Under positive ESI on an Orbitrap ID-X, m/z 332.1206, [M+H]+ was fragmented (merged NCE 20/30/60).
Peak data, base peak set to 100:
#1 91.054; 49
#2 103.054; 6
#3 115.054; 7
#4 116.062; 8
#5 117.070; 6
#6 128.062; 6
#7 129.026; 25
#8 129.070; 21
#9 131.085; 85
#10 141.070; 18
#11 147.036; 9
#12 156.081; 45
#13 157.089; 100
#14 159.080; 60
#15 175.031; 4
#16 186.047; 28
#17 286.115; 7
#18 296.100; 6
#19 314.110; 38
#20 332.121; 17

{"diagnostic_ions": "91.054 = benzyl/tropylium", "formula": "C17H15F2N3O2", "groups": "amide, benzene ring, pyrrolidine, pyrimidine", "smiles": "O=C(c1cc(C(F)F)ncn1)N1CCC2(C1)OCc1ccccc12"}
